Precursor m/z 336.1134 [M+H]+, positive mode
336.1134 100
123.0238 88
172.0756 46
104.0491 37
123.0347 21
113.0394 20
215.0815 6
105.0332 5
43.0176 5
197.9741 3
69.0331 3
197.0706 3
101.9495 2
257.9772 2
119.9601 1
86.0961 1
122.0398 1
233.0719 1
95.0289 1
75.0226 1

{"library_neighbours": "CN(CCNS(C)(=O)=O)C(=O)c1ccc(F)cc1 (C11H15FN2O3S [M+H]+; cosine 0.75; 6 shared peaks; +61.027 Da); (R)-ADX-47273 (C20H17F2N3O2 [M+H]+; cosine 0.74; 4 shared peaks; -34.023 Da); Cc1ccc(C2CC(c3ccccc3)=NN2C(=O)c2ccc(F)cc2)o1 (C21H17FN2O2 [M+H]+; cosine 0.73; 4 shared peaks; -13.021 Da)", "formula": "C19H14FN3O2", "smiles": "Cc1oc(-c2ccccc2)nc1Cc1noc(-c2cccc(F)c2)n1", "instrument": "Orbitrap ID-X", "collision_energy": "merged NCE 20/30/60"}
